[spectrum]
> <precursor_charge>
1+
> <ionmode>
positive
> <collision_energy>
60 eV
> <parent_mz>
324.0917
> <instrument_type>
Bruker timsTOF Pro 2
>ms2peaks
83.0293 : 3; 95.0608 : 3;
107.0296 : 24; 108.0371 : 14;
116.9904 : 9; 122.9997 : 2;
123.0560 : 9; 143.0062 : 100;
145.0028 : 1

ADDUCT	[M+H]+
NEUTRAL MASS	323.0837
PRECURSOR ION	C15H16ClFN3O2+
FORMULA	C15H15ClFN3O2
SMILES	Cc1nc(C(=O)N(C)Cc2ccc(Cl)c(F)c2)c(=O)[nH]c1C
